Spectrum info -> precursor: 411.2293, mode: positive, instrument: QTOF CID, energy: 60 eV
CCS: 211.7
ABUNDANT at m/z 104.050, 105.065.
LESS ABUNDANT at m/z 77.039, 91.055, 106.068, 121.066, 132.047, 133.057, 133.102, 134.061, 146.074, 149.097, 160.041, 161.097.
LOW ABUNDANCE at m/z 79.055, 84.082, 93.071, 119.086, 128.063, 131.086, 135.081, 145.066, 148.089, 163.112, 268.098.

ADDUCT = [M+H]+
NEUTRAL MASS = 410.2206
FRAGMENTS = 161.097 C11H13O+; 160.041 C9H6NO2+; 146.074 C10H10O+; 133.102 C10H13+; 132.047 C8H6NO+; 121.066 C8H9O+; 104.050 C7H6N+; 91.055 C7H7+
FORMULA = C24H30N2O4
SMILES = Cc1ccc(C(C)C)c(OCC(=O)Nc2cccc(C(=O)N3CCCC(O)C3)c2)c1
